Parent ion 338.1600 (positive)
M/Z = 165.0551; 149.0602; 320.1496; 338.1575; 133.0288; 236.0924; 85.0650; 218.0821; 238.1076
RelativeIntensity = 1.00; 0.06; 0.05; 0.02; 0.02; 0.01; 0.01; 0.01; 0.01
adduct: [M+H]+
candidate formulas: C17H23NO6 (+0.6 ppm), C14H24FNO7 (-2.8 ppm), C15H28FNO2S2 (-5.4 ppm); 37 CHNOPSFCl formulas within 10 ppm
formula: C17H23NO6
groups: carboxylic acid, amide, methoxy, benzene ring
smiles: COc1ccc(CNC(=O)C(C)OCC2CCCO2)cc1C(=O)O
instrument: Bruker timsTOF Pro 2
collision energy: 20 eV
ccs: 177.3
